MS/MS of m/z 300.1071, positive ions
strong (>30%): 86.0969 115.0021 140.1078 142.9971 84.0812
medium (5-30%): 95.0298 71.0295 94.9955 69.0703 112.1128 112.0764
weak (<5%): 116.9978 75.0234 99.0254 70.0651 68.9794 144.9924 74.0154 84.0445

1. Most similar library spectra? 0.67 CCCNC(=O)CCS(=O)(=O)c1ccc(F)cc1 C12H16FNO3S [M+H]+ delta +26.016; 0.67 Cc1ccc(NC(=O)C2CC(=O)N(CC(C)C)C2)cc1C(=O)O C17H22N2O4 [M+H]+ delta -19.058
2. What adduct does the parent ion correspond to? [M+H]+
3. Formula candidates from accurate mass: C12H12F3N5O (+1.4 ppm), C14H18FNO3S (+2.3 ppm), C11H16F3NO5 (+5.9 ppm), C17H17NO2S (+6.1 ppm), C9H21N3O4S2 (+8.3 ppm); 34 CHNOPSFCl formulas within 10 ppm
4. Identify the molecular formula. C14H18FNO3S
5. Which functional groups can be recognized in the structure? amide; sulfone; benzene ring; piperidine; aryl fluoride
6. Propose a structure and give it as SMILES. O=C(CCS(=O)(=O)c1ccccc1F)N1CCCCC1
7. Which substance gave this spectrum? 3-(2-fluorobenzenesulfonyl)-1-(piperidin-1-yl)propan-1-one
8. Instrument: Bruker timsTOF Pro 2
9. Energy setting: 60 eV
10. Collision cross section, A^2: 164.1
